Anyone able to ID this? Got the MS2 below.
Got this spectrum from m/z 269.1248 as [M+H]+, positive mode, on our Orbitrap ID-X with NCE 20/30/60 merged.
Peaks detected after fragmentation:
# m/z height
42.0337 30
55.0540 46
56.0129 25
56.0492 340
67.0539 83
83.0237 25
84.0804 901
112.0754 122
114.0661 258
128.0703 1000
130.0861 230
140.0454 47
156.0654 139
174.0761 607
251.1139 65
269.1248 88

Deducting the [M+H]+ adduct from the precursor gives 269.1248 - 1.0073 = 268.1175 Da.
How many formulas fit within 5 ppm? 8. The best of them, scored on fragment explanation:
C11H16N4O4 +1.4 ppm, 100%
C9H18F2N4OS +2.2 ppm, 67%
C8H17FN4O5 -2.9 ppm, 95%
C12H12N8 -3.6 ppm, 36%
C9H21N2O5P -4.8 ppm, 86%
The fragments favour C11H16N4O4 (+1.4 ppm; RDBE 6).
Here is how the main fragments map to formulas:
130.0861 C6H12NO2+, loss of C5H5N3O2
128.0703 C6H10NO2+, loss of C5H7N3O2
114.0661 C4H8N3O+, loss of C7H9NO3
84.0804 C5H10N+, loss of C6H7N3O4; tetrahydropyridinium (piperidine type)
56.0492 C3H6N+, loss of C8H11N3O4
The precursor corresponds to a C11H16N4O4 species with structure Cc1noc(CNC(=O)N2CCCC(C(=O)O)C2)n1.
